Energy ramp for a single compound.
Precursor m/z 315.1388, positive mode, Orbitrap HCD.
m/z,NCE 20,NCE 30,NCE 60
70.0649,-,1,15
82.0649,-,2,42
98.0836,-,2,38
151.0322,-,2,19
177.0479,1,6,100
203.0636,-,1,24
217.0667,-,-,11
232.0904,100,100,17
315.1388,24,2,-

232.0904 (C12H14N3S+) dominates at low energy and 177.0479 (C9H9N2S+) at high energy.
{"adduct": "[M+H]+", "fragments": "232.0904 C12H14N3S+; 217.0667 C11H11N3S+; 203.0636 C11H11N2S+; 177.0479 C9H9N2S+; 151.0322 C7H7N2S+; 98.0836 C5H10N2+; 82.0649 C5H8N+; 70.0649 C4H8N+", "formula": "C15H18N6S", "smiles": "Cn1ncnc1CN1CCN(c2nsc3ccccc23)CC1", "name": "3-{4-[(1-methyl-1H-1,2,4-triazol-5-yl)methyl]piperazin-1-yl}-1,2-benzothiazole"}
